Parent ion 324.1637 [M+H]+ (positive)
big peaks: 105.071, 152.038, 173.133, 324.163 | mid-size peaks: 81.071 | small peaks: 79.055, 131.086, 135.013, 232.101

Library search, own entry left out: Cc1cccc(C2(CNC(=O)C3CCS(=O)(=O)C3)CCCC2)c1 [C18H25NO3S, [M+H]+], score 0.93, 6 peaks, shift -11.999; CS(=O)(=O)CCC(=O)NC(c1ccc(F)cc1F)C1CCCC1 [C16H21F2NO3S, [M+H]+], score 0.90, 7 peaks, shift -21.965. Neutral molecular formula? C17H25NO3S. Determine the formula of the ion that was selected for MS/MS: C17H26NO3S+. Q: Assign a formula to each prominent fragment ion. 173.133 C13H17+, 152.038 C4H10NO3S+, 105.071 C8H9+. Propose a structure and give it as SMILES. Cc1cccc(C2(CNC(=O)C(C)S(C)(=O)=O)CCCC2)c1. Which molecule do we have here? 2-methanesulfonyl-N-{[1-(3-methylphenyl)cyclopentyl]methyl}propanamide. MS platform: Bruker timsTOF Pro 2. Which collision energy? 20 eV. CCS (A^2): 174.3.
